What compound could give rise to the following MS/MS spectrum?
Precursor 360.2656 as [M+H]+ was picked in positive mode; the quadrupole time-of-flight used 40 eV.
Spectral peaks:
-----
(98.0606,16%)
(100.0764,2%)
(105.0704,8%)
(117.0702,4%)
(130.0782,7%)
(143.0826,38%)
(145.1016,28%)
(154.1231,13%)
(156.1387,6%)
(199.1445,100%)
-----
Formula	C21H33N3O2
Smiles	Cc1ccc(CC2CN(C(=O)NCC3CN(CC(C)C)CCO3)C2)cc1
